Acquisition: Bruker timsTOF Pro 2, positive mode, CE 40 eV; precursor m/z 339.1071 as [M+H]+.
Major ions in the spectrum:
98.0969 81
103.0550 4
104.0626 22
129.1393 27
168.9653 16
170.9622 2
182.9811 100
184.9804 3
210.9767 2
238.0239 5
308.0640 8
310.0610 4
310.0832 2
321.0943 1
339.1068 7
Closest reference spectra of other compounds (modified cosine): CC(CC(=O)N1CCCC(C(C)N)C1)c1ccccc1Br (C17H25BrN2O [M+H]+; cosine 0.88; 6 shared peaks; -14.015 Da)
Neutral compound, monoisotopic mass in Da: 338.0994
What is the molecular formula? C16H23BrN2O
Major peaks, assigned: 308.0640 C15H19BrNO+, 238.0239 C11H13BrN+, 182.9811 C8H8Br+, 168.9653 C7H6Br+, 129.1393 C7H17N2+, 104.0626 C8H8+, 103.0550 C8H7+, 98.0969 C6H12N+
Substructures: amide; secondary amine; benzene ring; piperidine; aryl bromide
Compound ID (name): 3-(2-bromophenyl)-1-{3-[(methylamino)methyl]piperidin-1-yl}propan-1-one
Write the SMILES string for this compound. CNCC1CCCN(C(=O)CCc2ccccc2Br)C1
